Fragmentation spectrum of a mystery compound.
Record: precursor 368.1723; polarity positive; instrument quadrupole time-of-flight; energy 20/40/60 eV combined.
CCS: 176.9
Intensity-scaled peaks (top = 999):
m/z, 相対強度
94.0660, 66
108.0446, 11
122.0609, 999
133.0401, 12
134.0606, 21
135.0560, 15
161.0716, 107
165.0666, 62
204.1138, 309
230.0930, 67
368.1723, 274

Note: [M+H]+ assumed; M = 368.1723 - 1.0073 = 367.1650 Da.
Neutral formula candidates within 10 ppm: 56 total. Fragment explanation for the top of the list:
C16H22FN5O4 -1.5 ppm, 100%
C19H21N5O3 +1.6 ppm, 100%
C17H26N3O4P -2.9 ppm, 100%
C14H22ClN9O +3.9 ppm, 100%
Equal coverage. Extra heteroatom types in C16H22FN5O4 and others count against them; C19H21N5O3 stands (+1.6 ppm, RDBE 12).
Diagnostic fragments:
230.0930 C12H12N3O2+, loss of C7H10N2O
204.1138 C11H14N3O+, loss of C8H8N2O2
161.0716 C9H9N2O+, loss of C10H13N3O2
122.0609 C7H8NO+, loss of C12H14N4O2
94.0660 C6H8N+, loss of C13H14N4O3
Proposed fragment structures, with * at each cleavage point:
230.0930 *C(=O)N1CCN(c2nc3ccccc3o2)CC1
204.1138 *N1CCN(c2nc3ccccc3o2)CC1
122.0609 *Cc1ccc(OC)nc1
94.0660 *Cc1ccc(*)nc1
The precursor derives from 4-(1,3-benzoxazol-2-yl)-N-[(6-methoxypyridin-3-yl)methyl]piperazine-1-carboxamide (C19H21N5O3), SMILES COc1ccc(CNC(=O)N2CCN(c3nc4ccccc4o3)CC2)cn1.
